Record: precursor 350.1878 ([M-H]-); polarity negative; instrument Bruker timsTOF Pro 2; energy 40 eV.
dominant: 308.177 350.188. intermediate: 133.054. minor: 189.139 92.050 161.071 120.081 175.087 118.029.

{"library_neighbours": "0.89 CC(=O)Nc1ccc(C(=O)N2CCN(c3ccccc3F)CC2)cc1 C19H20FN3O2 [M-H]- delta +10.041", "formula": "C21H25N3O2", "smiles": "CC(=O)Nc1ccc(C(=O)N2CCN(c3cccc(C)c3C)CC2)cc1", "name": "N-{4-[4-(2,3-dimethylphenyl)piperazine-1-carbonyl]phenyl}acetamide"}
